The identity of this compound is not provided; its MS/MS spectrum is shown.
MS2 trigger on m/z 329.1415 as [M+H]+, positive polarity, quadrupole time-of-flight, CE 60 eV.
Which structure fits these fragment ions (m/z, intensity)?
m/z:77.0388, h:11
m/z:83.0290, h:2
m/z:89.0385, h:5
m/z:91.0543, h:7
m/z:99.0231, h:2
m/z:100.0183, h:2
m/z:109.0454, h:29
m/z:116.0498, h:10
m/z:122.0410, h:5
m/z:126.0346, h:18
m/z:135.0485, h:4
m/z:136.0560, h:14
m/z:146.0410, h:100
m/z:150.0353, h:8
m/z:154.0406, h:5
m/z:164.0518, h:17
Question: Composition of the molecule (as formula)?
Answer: C17H17FN4O2
Question: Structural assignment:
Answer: C#CCCC1(CCNC(=O)CC2C(=O)Nc3c(F)cccc32)N=N1
